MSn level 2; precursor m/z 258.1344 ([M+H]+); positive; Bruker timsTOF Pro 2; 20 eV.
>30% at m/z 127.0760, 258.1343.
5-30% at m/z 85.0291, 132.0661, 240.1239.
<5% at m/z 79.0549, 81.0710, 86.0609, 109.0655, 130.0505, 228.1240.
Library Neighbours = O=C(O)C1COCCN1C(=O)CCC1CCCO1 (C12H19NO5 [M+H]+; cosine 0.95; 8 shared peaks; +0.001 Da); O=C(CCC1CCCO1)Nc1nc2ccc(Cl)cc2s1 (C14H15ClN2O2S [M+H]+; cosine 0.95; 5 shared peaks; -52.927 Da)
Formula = C12H19NO5
Smiles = O=C(O)C1CN(C(=O)CCC2CCCO2)CCO1
